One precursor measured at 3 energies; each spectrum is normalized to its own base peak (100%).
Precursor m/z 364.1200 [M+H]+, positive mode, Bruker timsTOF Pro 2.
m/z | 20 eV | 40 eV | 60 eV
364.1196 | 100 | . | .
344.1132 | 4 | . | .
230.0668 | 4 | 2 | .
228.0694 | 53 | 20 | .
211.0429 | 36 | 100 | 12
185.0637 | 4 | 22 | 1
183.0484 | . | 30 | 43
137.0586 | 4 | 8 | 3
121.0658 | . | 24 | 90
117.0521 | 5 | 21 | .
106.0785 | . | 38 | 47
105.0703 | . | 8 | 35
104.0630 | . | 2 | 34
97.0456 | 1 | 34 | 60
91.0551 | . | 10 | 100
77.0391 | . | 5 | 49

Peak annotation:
228.0694 C10H14NO3S+; 211.0429 C10H11O3S+; 117.0521 C6H7F2+; 105.0703 C8H9+; 77.0391 C6H5+
Which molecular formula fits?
C16H20F3NO3S
Structure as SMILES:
Cc1cc(S(C)(=O)=O)cc(C(=O)NC(C)(C2CC2)C(F)(F)F)c1C
